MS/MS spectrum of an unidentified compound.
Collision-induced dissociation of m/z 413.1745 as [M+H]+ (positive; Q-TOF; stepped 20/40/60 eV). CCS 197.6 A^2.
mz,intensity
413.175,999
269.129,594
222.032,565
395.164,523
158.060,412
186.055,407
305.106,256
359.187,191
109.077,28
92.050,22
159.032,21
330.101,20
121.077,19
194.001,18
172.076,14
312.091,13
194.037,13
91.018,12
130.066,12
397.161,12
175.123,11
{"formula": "C22H25ClN4O2", "groups": "amide, lactam, aniline nitrogen, benzene ring, pyridine, pyrrolidine, aryl chloride", "smiles": "N1(c2cc(C(=O)N3CCCC3CNc3cccc(C)n3)ccc2Cl)CCCC1=O"}
